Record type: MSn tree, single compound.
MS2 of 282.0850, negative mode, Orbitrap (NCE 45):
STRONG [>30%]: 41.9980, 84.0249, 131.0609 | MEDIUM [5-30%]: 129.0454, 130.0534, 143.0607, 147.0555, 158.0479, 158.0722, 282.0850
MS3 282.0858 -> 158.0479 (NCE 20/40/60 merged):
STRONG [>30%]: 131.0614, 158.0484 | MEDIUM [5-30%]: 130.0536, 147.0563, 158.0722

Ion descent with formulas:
C13H11F3N3O- -(C4H5F3N)-> C9H6N2O-
Question: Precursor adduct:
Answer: [M-H]-
Question: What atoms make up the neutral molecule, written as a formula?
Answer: C13H12F3N3O
Question: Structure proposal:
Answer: c1ccnc2[nH]cc(CC(=O)N3CC(C(F)(F)F)C3)c12
